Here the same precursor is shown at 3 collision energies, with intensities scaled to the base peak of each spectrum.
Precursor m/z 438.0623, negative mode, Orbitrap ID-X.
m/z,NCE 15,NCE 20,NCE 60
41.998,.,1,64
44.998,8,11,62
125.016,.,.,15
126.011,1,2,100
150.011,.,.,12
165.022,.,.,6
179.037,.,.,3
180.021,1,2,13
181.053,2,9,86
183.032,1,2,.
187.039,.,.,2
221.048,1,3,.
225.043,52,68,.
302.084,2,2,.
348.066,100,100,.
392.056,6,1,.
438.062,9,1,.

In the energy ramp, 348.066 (C17H16Cl2N3O-) starts as the base peak and 126.011 (C6H5ClN-) ends as it.
ADDUCT	[M+HCOO]-
FRAGMENTS	348.066 C17H16Cl2N3O-, 225.043 C10H10ClN2O2-, 181.053 C9H10ClN2-, 180.021 C9H7ClNO-, 126.011 C6H5ClN-, 125.016 C7H6Cl-, 44.998 CHO2-, 41.998 CNO-
FORMULA	C18H17Cl2N3O3
SMILES	O=C(NCc1ccc(Cl)cc1)NCC1CN(c2ccc(Cl)cc2)C(=O)O1
